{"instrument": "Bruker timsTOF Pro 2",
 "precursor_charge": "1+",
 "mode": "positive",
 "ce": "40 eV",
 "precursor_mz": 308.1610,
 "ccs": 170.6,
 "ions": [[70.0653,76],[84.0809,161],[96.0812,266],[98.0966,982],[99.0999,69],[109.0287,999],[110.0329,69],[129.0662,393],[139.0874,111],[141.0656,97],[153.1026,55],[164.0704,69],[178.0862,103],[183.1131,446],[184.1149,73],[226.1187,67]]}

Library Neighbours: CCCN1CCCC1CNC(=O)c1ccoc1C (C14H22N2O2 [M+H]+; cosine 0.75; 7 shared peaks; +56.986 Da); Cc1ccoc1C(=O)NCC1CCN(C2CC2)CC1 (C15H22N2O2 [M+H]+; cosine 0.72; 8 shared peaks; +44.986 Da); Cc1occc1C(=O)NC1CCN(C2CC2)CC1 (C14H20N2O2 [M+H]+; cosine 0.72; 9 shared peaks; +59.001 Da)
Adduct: [M+H]+
Neutral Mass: 307.1532
Formula: C15H21N3O4
Smiles: Cc1ccoc1C(=O)NC1CCN(CC2COC(=O)N2)CC1
Name: 3-methyl-N-{1-[(2-oxo-1,3-oxazolidin-4-yl)methyl]piperidin-4-yl}furan-2-carboxamide
